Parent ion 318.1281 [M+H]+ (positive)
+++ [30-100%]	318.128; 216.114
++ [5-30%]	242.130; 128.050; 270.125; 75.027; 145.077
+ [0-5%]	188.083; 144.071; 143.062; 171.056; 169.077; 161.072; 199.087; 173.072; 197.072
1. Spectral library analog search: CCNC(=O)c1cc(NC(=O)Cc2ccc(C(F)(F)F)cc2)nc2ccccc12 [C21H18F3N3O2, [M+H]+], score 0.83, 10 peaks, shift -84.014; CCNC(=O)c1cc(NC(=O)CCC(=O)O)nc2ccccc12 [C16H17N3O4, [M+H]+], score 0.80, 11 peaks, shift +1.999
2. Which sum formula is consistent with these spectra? C16H19N3O2S
3. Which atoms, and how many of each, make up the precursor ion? C16H20N3O2S+
4. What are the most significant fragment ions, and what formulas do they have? 270.125 C15H16N3O2+, 242.130 C14H16N3O+, 216.114 C12H14N3O+, 188.083 C10H10N3O+, 145.077 C9H9N2+, 143.062 C9H7N2+, 128.050 C9H6N+, 75.027 C3H7S+
5. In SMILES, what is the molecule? CCNC(=O)c1cc(NC(=O)C(C)SC)nc2ccccc12
6. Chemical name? N-ethyl-2-[2-(methylsulfanyl)propanamido]quinoline-4-carboxamide
7. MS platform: Bruker timsTOF Pro 2
8. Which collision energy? stepped 20/40/60 eV
9. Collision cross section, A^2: 179.3
